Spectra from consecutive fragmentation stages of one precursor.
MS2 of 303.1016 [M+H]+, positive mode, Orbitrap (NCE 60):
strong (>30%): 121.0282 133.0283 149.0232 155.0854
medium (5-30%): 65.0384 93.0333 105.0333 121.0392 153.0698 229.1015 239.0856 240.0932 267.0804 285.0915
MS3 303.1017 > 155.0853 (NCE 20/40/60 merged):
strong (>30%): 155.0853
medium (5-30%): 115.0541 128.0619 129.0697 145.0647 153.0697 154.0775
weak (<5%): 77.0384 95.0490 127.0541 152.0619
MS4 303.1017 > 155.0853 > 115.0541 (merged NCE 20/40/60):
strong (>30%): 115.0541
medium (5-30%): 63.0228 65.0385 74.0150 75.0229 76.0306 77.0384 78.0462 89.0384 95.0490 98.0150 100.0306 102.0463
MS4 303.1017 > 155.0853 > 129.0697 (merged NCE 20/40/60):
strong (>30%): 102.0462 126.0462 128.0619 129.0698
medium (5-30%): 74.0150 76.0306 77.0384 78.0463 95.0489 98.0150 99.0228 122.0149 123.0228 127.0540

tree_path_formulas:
C20H15O3+ -(C8H4O3)-> C12H11+ -(C3H4)-> C9H7+
C20H15O3+ -(C8H4O3)-> C12H11+ -(C2H2)-> C10H9+
Neutral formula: C20H14O3
What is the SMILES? O=C(O)c1ccccc1C(=O)c1ccc2c3c(cccc13)CC2
